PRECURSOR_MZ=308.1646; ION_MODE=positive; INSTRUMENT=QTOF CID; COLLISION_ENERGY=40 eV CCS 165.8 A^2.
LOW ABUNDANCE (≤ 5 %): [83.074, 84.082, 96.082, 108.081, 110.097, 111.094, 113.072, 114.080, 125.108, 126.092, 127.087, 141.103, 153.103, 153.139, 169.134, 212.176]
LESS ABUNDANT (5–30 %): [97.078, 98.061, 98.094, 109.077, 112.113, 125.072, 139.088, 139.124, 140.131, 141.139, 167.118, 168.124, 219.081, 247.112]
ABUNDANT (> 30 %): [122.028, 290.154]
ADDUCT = [M+H]+
NEUTRAL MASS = 307.1566
PRECURSOR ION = C12H26N3O4S+
FRAGMENTS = 290.154 C12H24N3O3S+; 141.139 C8H17N2+; 139.088 C7H11N2O+; 122.028 C3H8NO2S+; 97.078 C5H9N2+
NEUTRAL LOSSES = H2O (water) to 290.154
FORMULA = C12H25N3O4S
RDBE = 2
GROUPS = amide; alcohol; tertiary amine; sulfonamide; piperazine
NAME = N-{2-[4-(2-hydroxy-2-methylpropyl)piperazin-1-yl]-2-oxoethyl}-N-methylmethanesulfonamide
SMILES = CN(CC(=O)N1CCN(CC(C)(C)O)CC1)S(C)(=O)=O
